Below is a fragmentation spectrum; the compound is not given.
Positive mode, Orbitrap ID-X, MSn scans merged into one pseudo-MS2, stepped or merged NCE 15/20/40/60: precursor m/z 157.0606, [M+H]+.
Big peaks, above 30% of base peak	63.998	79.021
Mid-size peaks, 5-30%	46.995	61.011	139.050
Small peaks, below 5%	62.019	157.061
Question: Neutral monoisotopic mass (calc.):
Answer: 156.0535
Question: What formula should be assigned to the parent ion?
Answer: C6H9N2O3+
Question: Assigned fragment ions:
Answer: 139.050 C6H7N2O2+
Question: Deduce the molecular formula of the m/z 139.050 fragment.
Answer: C6H7N2O2+
Question: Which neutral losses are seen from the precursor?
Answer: H2O (water) to 139.050
Question: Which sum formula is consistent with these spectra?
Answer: C6H8N2O3
Question: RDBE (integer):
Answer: 4
Question: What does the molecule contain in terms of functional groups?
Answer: carboxylic acid; methoxy; pyrazole
Question: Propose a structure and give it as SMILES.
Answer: COc1cc(C(=O)O)nn1C
